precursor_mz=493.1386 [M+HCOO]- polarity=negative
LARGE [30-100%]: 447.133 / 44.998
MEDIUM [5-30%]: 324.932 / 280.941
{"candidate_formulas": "C21H25FN4O2S2 (+0.2 ppm), C15H31Cl2N4O5P (-1.1 ppm), C17H25ClF4N2O5 (+3.5 ppm); 132 CHNOPSFCl formulas within 5 ppm", "formula": "C21H25FN4O2S2", "neutral_losses": "CH2O2 (formic acid from the adduct) to 447.133", "name": "1-{[4-(3,4-DIMETHYL-1H-PYRAZOL-5-YL)-2,5-DIMETHYLTHIOPHEN-3-YL]SULFONYL}-4-(2-FLUOROPHENYL)PIPERAZINE", "smiles": "C1CN(c2ccccc2F)CCN1S(=O)(=O)c1c(C)sc(C)c1-c1n[nH]c(C)c1C", "instrument": "Orbitrap ID-X", "collision_energy": "NCE 20"}
